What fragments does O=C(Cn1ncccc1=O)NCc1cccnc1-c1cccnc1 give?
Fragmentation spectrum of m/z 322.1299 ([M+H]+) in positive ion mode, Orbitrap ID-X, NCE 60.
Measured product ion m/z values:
186.1024 7 C11H12N3+
169.0759 100 C11H9N2+
168.0680 19 C11H8N2+
137.0343 7 C6H5N2O2+
127.0499 13
109.0393 51 C5H5N2O+
97.0393 43 C4H5N2O+
81.0444 9 C4H5N2+
